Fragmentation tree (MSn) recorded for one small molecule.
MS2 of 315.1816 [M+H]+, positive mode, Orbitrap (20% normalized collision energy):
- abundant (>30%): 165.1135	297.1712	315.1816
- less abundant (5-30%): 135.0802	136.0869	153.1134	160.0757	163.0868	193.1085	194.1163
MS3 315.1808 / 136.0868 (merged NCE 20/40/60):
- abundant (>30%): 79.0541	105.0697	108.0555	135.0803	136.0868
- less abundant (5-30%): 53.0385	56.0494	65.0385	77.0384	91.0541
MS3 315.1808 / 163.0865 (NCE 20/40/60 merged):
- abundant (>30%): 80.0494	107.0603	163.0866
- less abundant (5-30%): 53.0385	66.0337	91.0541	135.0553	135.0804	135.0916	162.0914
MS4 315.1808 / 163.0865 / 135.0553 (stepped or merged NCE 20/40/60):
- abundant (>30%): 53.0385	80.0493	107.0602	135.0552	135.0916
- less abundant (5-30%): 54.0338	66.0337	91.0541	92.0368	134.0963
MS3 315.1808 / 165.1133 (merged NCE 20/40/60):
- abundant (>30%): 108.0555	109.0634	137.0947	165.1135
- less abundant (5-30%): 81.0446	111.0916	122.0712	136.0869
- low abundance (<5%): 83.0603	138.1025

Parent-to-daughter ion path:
C17H23N4O2+, minus C10H13NO2 gives C7H10N3+
C17H23N4O2+, minus C8H12N2O gives C9H11N2O+, minus C2H4 gives C7H7N2O+
C17H23N4O2+, minus C9H10O2 gives C8H13N4+
Formula	C17H22N4O2
Smiles	CCn1cc(C=NNC(=O)COc2cccc(C)c2C)c(C)n1
